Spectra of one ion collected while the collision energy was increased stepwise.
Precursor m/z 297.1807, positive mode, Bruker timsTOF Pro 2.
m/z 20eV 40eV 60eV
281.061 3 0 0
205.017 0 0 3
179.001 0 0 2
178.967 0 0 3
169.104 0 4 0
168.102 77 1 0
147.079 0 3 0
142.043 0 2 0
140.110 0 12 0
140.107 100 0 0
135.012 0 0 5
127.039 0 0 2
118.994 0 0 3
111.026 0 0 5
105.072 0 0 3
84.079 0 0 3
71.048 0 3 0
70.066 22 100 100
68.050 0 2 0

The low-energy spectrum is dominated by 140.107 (C8H14NO+), the high-energy spectrum by 70.066 (C4H8N+).
adduct	[M+H]+
fragments	168.102 C9H14NO2+; 140.107 C8H14NO+; 70.066 C4H8N+
formula	C15H24N2O4
smiles	CCCC(=O)N1CCCC1C(=O)N1CCCC(C(=O)O)C1
name	1-(1-butanoylpyrrolidine-2-carbonyl)piperidine-3-carboxylic acid
